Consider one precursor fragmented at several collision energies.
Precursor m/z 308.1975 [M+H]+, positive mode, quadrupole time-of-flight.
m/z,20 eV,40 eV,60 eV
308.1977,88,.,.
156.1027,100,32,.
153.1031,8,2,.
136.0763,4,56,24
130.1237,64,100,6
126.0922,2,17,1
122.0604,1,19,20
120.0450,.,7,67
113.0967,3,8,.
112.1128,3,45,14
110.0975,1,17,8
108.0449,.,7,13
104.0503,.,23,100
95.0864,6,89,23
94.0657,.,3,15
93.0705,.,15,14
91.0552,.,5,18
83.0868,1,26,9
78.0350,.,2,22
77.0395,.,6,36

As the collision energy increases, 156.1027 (C8H14NO2+) gives way to 104.0503 (C7H6N+) as the dominant ion.
What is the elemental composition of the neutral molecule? C16H25N3O3
Propose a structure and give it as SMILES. COc1ncccc1CCNC(=O)N1CC(C)C(C)(CO)C1
Proposed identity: 3-(hydroxymethyl)-N-[2-(2-methoxypyridin-3-yl)ethyl]-3,4-dimethylpyrrolidine-1-carboxamide
